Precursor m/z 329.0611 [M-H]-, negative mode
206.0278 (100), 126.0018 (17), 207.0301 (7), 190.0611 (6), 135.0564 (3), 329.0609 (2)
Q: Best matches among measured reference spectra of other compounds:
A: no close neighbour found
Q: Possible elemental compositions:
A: C16H14N2O4S (+2.9 ppm), C13H13ClF2N4O2 (-3.4 ppm), C10H16ClF5O4 (+8.0 ppm), C9H15FN2O10 (-8.2 ppm); 93 CHNOPSFCl formulas within 10 ppm
Q: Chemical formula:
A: C16H14N2O4S
Q: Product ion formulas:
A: 206.0278 C10H8NO2S-, 126.0018 C5H4NOS-
Q: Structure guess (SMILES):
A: c1coc(CNC(=O)c2ccc(C(=O)NCc3ccco3)s2)c1
Q: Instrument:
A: Bruker timsTOF Pro 2
Q: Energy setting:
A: stepped 20/40/60 eV
Q: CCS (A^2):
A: 185.6
